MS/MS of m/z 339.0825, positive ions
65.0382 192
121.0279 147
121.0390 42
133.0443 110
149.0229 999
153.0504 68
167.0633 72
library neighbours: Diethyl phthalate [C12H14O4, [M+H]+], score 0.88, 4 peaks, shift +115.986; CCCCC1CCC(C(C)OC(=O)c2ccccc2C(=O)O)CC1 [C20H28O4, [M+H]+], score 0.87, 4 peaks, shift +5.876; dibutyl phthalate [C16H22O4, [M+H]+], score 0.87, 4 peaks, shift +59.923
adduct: [M+H]+
formula: C17H13F3O4
precursor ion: C17H14F3O4+
smiles: CC(OC(=O)c1ccccc1C(=O)O)c1ccccc1C(F)(F)F
name: 2-((1-(2-(trifluoromethyl)phenyl)ethoxy)carbonyl)benzoic acid
instrument: Orbitrap ID-X
collision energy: NCE 60%
